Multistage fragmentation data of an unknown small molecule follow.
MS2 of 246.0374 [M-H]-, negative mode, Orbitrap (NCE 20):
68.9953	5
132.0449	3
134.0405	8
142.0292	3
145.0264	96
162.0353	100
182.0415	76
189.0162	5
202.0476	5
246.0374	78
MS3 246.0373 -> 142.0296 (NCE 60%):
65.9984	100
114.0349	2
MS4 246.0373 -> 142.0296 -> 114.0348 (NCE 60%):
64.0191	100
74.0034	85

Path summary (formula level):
C10H7F3NO3- -(CH3F3O2)-> C9H4NO- -(CO)-> C8H4N-
FORMULA: C10H8F3NO3
SMILES: O=C(O)CNC(=O)c1ccccc1C(F)(F)F
